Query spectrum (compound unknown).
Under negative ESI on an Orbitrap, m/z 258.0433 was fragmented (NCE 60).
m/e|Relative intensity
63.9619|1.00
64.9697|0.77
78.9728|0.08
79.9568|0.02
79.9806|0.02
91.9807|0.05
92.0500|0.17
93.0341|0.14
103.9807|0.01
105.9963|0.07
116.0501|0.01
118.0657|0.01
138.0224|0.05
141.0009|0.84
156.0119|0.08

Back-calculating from [M-H]-, 258.0433 + 1.0073 yields a neutral mass of 259.0506 Da.
Candidates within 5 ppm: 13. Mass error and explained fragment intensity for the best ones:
C8H15F2NO2S2 -2.5 ppm, 60%
C10H13NO5S -3.3 ppm, 100%
C8H7F2N5O3 -4.3 ppm, 13%
The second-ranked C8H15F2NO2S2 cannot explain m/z 138.0224, whereas C10H13NO5S assigns it as C3H8NO3S-.
Taking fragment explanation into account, C10H13NO5S ranks highest (-3.3 ppm; RDBE 5).
Annotated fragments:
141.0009 C6H5O2S-, loss of C4H7NO3
93.0341 C6H5O-, loss of C4H7NO4S
78.9728 HNO2S-, loss of C10H11O3
64.9697 HO2S-, loss of C10H11NO3
63.9619 O2S-, loss of C10H12NO3
Matched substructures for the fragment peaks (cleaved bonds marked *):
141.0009 *c1ccccc1S(*)(=O)=O
78.9728 *NS(*)(=O)=O
Hence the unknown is COCCNS(=O)(=O)c1ccccc1C(=O)O, corresponding to C10H13NO5S.
